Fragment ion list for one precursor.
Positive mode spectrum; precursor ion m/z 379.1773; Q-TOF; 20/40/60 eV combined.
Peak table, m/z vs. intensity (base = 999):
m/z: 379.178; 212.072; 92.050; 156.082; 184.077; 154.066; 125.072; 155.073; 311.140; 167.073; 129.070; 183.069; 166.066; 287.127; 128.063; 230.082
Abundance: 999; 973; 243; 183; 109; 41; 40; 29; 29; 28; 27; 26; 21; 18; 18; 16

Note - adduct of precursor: [M+H]+
Parent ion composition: C21H23N4O3+
Write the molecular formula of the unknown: C21H22N4O3
Ring/double-bond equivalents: 13
Assigned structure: O=C(c1cccc(OCc2cccnc2)c1)N1CCOC(Cn2cccn2)C1
